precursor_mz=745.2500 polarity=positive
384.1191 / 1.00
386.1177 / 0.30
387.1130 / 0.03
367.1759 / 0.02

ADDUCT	[2M+Na]+
FORMULA	C17H20ClN5O2
RDBE	10
INSTRUMENT	Bruker timsTOF Pro 2
COLLISION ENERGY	20 eV
CCS	261.8
